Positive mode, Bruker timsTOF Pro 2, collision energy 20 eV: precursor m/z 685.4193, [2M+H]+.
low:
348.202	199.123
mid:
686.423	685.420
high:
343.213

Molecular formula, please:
C19H26N4O2
Structure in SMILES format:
c1(C)cc(C)nn1-c1ccc(C(C)NC(=O)C2CC(OC)CN2)cc1
